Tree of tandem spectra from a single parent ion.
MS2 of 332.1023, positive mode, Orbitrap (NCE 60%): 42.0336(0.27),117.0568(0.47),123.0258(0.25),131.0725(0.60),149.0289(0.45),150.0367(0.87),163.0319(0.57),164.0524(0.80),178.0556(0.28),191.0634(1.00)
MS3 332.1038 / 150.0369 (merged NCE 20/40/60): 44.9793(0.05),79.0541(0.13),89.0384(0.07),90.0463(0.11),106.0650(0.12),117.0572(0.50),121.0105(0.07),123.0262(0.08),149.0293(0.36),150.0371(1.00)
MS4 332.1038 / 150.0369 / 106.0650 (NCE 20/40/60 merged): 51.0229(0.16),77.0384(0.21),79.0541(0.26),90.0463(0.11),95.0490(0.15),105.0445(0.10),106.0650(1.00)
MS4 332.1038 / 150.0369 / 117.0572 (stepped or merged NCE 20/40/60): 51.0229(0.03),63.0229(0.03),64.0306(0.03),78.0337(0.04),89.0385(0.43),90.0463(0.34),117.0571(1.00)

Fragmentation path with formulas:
C14H17F3N3OS+, minus C6H9F3N2O gives C8H8NS+, minus CS gives C7H8N+
C14H17F3N3OS+, minus C6H9F3N2O gives C8H8NS+, minus HS gives C8H7N+
Question: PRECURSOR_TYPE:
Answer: [M+H]+
Question: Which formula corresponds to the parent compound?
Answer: C14H16F3N3OS
Question: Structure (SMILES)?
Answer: Cn1cc(-c2ccc(CCNC(=O)CCC(F)(F)F)s2)cn1
